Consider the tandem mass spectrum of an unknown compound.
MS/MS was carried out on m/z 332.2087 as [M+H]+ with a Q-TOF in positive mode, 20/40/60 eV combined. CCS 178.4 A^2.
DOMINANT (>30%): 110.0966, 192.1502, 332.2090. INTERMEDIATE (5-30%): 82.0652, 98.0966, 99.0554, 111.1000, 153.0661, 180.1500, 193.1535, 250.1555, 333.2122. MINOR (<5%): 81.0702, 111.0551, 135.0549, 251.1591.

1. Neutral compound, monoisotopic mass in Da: 331.2008
2. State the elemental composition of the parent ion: C17H26N5O2+
3. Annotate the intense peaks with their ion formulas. 192.1502 C11H18N3+; 110.0966 C7H12N+; 82.0652 C5H8N+
4. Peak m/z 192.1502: C11H18N3+
5. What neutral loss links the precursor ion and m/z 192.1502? C6H8N2O2
6. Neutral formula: C17H25N5O2
7. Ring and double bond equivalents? 8
8. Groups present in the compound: amide; tertiary amine; piperidine; pyrazole
9. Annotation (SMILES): Cc1cnn(CC2CCCCN2CCC(=O)Nc2cc(C)on2)c1
10. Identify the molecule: N-(5-methyl-1,2-oxazol-3-yl)-3-{2-[(4-methyl-1H-pyrazol-1-yl)methyl]piperidin-1-yl}propanamide
